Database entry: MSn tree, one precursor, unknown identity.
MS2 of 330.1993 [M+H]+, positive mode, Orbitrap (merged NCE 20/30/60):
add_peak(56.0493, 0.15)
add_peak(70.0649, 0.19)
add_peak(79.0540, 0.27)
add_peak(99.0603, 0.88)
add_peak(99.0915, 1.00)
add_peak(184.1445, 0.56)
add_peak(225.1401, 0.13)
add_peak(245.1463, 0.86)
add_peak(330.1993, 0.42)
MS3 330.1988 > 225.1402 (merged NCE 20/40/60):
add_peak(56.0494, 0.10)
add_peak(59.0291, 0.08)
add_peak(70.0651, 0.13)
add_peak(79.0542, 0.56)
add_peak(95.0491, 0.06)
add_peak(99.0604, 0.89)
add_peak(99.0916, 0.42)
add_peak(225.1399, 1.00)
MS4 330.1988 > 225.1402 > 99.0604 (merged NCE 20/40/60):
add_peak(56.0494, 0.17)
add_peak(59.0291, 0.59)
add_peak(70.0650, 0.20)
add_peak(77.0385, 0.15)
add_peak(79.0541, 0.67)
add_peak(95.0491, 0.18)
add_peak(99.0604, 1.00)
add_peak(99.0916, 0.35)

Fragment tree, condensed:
C16H26F2N3O2+ -(C4H8FNO)-> C12H18FN2O+ -(C6H10N2O)-> C6H8F+
{"formula": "C16H25F2N3O2", "smiles": "O=C(CN1CCN(C(=O)C2CCCC(F)(F)C2)CC1)NC1CC1", "name": "N-cyclopropyl-2-[4-(3,3-difluorocyclohexanecarbonyl)piperazin-1-yl]acetamide"}
